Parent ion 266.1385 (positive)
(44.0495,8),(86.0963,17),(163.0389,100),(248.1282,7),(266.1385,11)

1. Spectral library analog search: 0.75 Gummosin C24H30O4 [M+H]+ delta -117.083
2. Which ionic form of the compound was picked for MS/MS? [M+H]+
3. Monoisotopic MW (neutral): 265.1314
4. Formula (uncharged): C14H19NO4
5. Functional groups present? amide, alcohol, benzene ring
6. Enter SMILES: CC(O)CCN(C)C(=O)c1cccc2c1OCCO2
7. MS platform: Orbitrap ID-X
8. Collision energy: 20% (normalized)
